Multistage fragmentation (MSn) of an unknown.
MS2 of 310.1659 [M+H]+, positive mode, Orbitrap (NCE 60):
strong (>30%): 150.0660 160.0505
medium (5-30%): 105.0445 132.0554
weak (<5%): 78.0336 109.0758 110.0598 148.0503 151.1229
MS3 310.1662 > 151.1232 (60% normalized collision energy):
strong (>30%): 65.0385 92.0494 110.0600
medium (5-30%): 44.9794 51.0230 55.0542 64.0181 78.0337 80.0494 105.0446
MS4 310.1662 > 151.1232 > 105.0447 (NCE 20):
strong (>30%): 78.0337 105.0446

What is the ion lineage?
C17H20N5O+ -(C8H5N3O)-> C9H15N2+ -(C3H10)-> C6H5N2+
1. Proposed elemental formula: C17H19N5O
2. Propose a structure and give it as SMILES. Cc1[nH]nc2ncc(C(=O)N(Cc3ccccn3)C(C)C)cc12
